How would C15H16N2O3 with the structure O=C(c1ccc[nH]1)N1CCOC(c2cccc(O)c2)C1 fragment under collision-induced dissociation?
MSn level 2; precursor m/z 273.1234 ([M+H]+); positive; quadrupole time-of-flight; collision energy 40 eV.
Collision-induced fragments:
TALL [over 30%] at m/z 94.029 [C5H4NO+].
MEDIUM [5 to 30%] at m/z 180.102 [C10H14NO2+]	162.092 [C10H12NO+]	147.067 [C9H9NO+]	145.065 [C10H9O+]	144.045 [C9H6NO+]	136.076 [C8H10NO+]	135.068 [C8H9NO+]	134.061 [C8H8NO+]	133.052 [C8H7NO+]	127.055 [C10H7+]	121.065 [C8H9O+]	119.050 [C8H7O+]	117.070 [C9H9+]	107.050 [C7H7O+]	91.055 [C7H7+].
